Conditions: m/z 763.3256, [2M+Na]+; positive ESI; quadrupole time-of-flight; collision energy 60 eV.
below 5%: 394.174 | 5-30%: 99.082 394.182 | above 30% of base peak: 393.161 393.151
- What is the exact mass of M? 370.1675
- Which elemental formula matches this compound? C16H26N4O4S
- What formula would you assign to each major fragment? 99.082 C6H11O+
- double_bond_equivalents: 6
- Please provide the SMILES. Cc1cc(N2CCCC(NS(=O)(=O)CC3CCOCC3)C2=O)n(C)n1
- Substance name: N-[1-(1,3-dimethyl-1H-pyrazol-5-yl)-2-oxopiperidin-3-yl]-1-(oxan-4-yl)methanesulfonamide
